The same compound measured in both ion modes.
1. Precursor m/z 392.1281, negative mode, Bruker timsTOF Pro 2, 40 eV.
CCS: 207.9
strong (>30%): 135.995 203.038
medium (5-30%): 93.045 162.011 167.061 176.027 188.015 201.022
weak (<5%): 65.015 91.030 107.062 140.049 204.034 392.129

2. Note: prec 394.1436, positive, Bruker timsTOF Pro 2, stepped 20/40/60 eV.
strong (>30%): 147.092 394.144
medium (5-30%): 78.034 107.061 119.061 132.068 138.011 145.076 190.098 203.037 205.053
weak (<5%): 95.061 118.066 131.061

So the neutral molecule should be 393.1354 from 392.1281 as [M-H]-, 393.1363 from 394.1436 as [M+H]+.
FORMULA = C21H20ClN5O
FRAGMENTS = from the [M-H]- precursor, 203.038 C11H8ClN2-; 201.022 C11H6ClN2-; 167.061 C11H7N2-; 107.062 C6H7N2-; 93.045 C5H5N2-
SMILES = C(=O)(NC1CCN(c2ccccn2)C1)c1cc(C)nc(-c2ccc(Cl)cc2)n1
